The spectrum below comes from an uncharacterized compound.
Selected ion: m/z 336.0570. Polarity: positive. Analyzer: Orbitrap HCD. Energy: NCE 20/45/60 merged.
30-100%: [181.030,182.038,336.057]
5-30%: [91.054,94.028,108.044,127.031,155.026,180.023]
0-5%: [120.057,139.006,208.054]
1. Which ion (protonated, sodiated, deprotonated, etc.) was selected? [M+H]+
2. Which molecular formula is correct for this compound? C15H14ClN3O2S
3. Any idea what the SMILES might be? Cn1c(SCCOc2ccc(Cl)cc2)nnc1-c1ccco1
